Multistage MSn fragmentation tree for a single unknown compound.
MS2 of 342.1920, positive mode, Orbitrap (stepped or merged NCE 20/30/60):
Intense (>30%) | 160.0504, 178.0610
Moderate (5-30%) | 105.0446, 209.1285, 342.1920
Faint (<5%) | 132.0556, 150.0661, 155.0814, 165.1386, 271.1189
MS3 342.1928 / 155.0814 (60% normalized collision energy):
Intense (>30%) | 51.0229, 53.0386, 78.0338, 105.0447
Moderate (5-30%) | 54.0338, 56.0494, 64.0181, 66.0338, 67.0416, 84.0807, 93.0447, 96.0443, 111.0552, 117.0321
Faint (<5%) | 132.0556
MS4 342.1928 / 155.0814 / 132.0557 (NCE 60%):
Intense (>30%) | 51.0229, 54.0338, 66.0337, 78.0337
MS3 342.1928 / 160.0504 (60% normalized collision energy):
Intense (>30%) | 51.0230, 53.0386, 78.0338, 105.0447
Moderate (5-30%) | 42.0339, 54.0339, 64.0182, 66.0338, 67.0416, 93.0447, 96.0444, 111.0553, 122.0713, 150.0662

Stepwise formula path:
C18H24N5O2+, minus C11H13N3 gives C7H11N2O2+
C18H24N5O2+, minus C10H18N2O gives C8H6N3O+
Q: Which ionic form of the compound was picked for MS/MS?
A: [M+H]+
Q: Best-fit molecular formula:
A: C18H23N5O2
Q: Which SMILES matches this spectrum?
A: Cc1ccn2ncc(C(=O)N3CCCC(C(=O)NCC4CC4)C3)c2n1
